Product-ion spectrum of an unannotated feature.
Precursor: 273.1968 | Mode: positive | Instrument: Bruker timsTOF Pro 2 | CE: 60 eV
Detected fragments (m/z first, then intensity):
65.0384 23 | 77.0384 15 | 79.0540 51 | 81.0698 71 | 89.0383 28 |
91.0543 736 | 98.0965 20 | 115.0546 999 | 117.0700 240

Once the [M+H]+ adduct is accounted for, M = 273.1968 - 1.0073 = 272.1895 Da.
Candidates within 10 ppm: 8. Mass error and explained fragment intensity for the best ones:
C14H25FN2O2 -1.8 ppm, 8%
C17H24N2O +2.4 ppm, 100%
C10H21FN8 +8.1 ppm, 42%
Fragment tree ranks C17H24N2O first (+2.4 ppm, RDBE 7).
Explained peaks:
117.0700 C9H9+, loss of C8H16N2O
115.0546 C9H7+, loss of C8H18N2O
91.0543 C7H7+, loss of C10H18N2O; benzyl/tropylium
81.0698 C6H9+, loss of C11H16N2O
79.0540 C6H7+, loss of C11H18N2O
Q: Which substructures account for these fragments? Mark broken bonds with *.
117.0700 *CC1Cc2ccccc21
115.0546 *CC1Cc2ccccc21
91.0543 *Cc1ccccc1*
81.0698 *C1CCC(*)CC1
Taken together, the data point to CC(=O)NC1CCC(NCC2Cc3ccccc32)CC1 (C17H24N2O).
